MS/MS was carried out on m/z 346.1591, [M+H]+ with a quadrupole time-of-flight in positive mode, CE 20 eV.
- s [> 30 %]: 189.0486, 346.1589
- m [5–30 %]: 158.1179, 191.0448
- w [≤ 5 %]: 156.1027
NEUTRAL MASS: 345.1511
PRECURSOR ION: C18H24N3O2S+
FORMULA: C18H23N3O2S
RDBE: 9
GROUPS: carboxylic acid; tertiary amine; aniline nitrogen; benzene ring; piperidine; thiazole
SMILES: CC1CC(C(=O)O)CC(C)N1Cc1csc(Nc2ccccc2)n1
NAME: 2,6-dimethyl-1-{[2-(phenylamino)-1,3-thiazol-4-yl]methyl}piperidine-4-carboxylic acid
